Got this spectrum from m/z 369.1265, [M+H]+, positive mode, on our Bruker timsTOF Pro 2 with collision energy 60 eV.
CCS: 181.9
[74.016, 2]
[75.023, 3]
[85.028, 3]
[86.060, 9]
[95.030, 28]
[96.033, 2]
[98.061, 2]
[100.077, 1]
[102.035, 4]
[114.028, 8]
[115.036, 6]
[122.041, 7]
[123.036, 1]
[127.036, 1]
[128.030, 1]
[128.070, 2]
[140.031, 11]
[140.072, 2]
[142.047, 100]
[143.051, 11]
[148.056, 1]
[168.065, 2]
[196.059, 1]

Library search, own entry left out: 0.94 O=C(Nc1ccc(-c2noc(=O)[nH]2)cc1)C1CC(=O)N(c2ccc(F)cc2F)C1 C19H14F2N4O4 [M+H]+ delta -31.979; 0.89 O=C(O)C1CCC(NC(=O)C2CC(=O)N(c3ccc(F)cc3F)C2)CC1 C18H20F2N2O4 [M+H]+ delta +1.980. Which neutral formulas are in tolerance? C17H18F2N2O5 (+2.3 ppm), C13H20N8OS2 (-2.5 ppm), C12H24F4N2O2S2 (-6.3 ppm), C15H26ClO6P (+10.0 ppm); 116 CHNOPSFCl formulas within 10 ppm. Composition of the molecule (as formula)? C17H18F2N2O5. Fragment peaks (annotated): 142.047 C7H6F2N+, 140.031 C7H4F2N+, 122.041 C7H5FN+, 114.028 C6H4F2+, 86.060 C4H8NO+. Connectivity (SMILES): O1CCN(C(=O)C2CC(=O)N(c3ccc(F)cc3F)C2)CC1CC(=O)O.
